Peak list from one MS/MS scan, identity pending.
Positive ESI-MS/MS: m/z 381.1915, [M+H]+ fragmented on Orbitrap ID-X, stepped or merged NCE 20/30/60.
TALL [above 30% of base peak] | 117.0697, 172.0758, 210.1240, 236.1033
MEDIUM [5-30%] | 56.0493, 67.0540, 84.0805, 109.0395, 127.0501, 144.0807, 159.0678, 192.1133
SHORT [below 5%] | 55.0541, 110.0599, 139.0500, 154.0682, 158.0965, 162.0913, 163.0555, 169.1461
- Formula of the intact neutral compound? C21H24N4O3
- SMILES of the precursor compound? Cc1cc(C)c2cc(C(=O)N3CCC(n4ncc(C(=O)O)c4C)CC3)[nH]c2c1
